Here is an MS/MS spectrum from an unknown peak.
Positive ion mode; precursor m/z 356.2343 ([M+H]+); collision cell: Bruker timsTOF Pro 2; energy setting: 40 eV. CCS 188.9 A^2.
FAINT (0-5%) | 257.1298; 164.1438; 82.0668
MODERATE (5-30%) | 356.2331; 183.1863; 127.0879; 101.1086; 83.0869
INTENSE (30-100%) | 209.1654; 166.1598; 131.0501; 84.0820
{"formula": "C21H29N3O2", "smiles": "c1(CNC(=O)NC2CCN(C3CCCCC3)CC2)cc2ccccc2o1"}
